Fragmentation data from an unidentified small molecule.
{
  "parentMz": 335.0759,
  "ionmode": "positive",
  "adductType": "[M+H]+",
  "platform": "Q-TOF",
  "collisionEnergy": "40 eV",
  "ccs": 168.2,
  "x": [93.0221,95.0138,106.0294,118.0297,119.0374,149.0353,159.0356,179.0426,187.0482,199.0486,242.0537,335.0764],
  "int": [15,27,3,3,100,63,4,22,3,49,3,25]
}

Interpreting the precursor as [M+H]+ gives M = 335.0759 - 1.0073, i.e. 334.0686 Da.
Taking C15H9F3N4O2 from the 103 candidates at 10 ppm (+2.6 ppm error, RDBE 12).
Which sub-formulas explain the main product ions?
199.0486 C9H6F3N2+, loss of C6H4N2O2
187.0482 C8H6F3N2+, loss of C7H4N2O2
159.0356 C9H4FN2+, loss of C6H6F2N2O2
149.0353 C7H5N2O2+, loss of C8H5F3N2
Fragment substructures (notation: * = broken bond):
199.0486 *Cn1c(C(F)(F)F)nc2ccccc21
187.0482 *n1c(C(F)(F)F)nc2ccccc21
149.0353 *Cc1noc(-c2ccoc2)n1
Verdict: 1-{[5-(furan-3-yl)-1,2,4-oxadiazol-3-yl]methyl}-2-(trifluoromethyl)-1H-1,3-benzodiazole, formula C15H9F3N4O2, SMILES FC(F)(F)c1nc2ccccc2n1Cc1noc(-c2ccoc2)n1.
